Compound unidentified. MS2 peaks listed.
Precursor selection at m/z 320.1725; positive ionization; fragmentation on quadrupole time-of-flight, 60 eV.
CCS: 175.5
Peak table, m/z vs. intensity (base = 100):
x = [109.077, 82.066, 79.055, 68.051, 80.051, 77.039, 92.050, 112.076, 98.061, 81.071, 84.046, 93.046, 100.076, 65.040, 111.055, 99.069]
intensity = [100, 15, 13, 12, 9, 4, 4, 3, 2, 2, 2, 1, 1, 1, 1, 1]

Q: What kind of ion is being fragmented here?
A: [M+H]+
Q: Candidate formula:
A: C15H21N5O3
Q: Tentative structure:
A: Cc1cc(C)n(CC(=O)N2CCOC(C)C2c2nc(C)no2)n1
